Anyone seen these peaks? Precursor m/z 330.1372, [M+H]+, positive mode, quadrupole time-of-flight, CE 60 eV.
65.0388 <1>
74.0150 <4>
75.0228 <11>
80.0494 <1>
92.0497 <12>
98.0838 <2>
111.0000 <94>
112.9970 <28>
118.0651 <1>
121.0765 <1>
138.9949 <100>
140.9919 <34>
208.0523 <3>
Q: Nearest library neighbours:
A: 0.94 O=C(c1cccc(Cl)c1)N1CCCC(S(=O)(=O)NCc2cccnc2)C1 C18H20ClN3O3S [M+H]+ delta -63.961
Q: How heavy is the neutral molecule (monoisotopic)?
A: 329.1295
Q: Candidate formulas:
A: C18H20ClN3O (+1.3 ppm), C15H21ClFN3O2 (-2.2 ppm), C16H24FNOS2 (+4.8 ppm); 44 CHNOPSFCl formulas within 10 ppm
Q: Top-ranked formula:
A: C18H20ClN3O
Q: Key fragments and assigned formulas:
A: 138.9949 C7H4ClO+; 111.0000 C6H4Cl+; 92.0497 C6H6N+
Q: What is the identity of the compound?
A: 1-(4-chlorobenzoyl)-4-[(pyridin-2-yl)methyl]-1,4-diazepane
Q: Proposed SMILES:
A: O=C(c1ccc(Cl)cc1)N1CCCN(Cc2ccccn2)CC1
